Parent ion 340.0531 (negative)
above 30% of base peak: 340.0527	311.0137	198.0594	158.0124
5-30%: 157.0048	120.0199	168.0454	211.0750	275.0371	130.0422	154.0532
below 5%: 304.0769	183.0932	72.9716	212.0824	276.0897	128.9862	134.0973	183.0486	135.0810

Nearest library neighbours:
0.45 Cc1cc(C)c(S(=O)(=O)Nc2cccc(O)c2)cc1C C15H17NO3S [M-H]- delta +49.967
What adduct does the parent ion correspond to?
[M-H]-
What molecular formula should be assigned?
C14H16ClN3O3S
Structural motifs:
sulfonamide; benzene ring; aryl chloride
Candidate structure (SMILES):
CCCc1ccc(S(=O)(=O)Nc2cnn(C)c(=O)c2Cl)cc1
What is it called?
N-(5-chloro-1-methyl-6-oxo-1,6-dihydropyridazin-4-yl)-4-propylbenzene-1-sulfonamide
Instrument:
Bruker timsTOF Pro 2
Collision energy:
40 eV
CCS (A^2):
180.1
